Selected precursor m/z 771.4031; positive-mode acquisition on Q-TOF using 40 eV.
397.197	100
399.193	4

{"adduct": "[2M+Na]+", "neutral_mass": "374.2066", "formula": "C18H26N6O3"}
